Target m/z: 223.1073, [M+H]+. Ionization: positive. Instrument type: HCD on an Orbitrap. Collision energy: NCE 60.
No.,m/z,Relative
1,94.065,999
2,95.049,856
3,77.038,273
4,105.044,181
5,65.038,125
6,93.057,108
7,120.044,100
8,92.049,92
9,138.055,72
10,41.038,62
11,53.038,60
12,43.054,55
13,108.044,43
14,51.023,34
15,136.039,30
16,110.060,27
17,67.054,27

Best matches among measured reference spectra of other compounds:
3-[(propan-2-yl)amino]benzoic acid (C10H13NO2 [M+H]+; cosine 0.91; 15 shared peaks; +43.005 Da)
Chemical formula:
C11H14N2O3
Functional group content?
carboxylic acid, urea, benzene ring
SMILES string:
N(C(=O)Nc1ccc(C(=O)O)cc1)C(C)C
